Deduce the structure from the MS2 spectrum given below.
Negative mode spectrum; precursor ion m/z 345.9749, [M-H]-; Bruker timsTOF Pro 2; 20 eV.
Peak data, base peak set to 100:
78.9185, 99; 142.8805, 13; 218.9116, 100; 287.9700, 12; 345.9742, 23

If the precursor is [M-H]-, then M = 345.9749 + 1.0073 = 346.9822 Da.
The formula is C12H14BrNO4S (-1.5 ppm, RDBE 6).
Explained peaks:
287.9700 C10H11BrNO2S-, loss of C2H2O2
218.9116 C6H4BrO2S-, loss of C6H9NO2
78.9185 Br-, loss of C12H13NO4S; bromide
Each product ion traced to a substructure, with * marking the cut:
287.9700 *N(CC1CC1)S(=O)(=O)c1ccccc1Br
218.9116 *S(=O)(=O)c1ccccc1Br
The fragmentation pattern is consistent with O=C(O)CN(CC1CC1)S(=O)(=O)c1ccccc1Br, formula C12H14BrNO4S.
